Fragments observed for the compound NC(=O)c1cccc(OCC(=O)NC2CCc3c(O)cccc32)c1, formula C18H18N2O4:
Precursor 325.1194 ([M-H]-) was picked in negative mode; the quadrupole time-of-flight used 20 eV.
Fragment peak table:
131.050  0.06 = C9H7O-; 135.056  0.10; 136.041  0.08 = C7H6NO2-; 193.061  1.00 = C9H9N2O3-; 267.115  0.04 = C16H15N2O2-; 325.120  0.43 = C18H17N2O4-
